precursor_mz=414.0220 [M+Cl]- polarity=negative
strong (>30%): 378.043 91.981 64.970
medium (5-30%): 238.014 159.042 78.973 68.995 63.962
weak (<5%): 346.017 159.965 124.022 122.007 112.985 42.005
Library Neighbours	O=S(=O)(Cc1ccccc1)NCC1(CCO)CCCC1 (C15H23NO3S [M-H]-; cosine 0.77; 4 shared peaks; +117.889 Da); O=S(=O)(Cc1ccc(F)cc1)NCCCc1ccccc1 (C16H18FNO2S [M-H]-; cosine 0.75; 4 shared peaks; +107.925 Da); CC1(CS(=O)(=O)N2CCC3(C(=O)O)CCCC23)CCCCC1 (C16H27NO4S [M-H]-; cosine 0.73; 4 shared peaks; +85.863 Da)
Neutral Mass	379.0524
Formula	C15H16F3NO3S2
Fragments	378.043 C15H15F3NO3S2-; 91.981 CH2NO2S-; 78.973 HNO2S-; 68.995 CF3-; 64.970 HO2S-; 63.962 O2S-
Neutral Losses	ClH (hydrogen chloride) to 378.043
Groups	methoxy; sulfonamide; benzene ring; thiophene; trifluoromethyl
Smiles	C(NS(=O)(=O)Cc1ccc(C(F)(F)F)cc1)C(OC)c1ccsc1
Instrument	Orbitrap ID-X, MSn scans merged into one pseudo-MS2
Collision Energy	NCE 15/20/40/60 merged
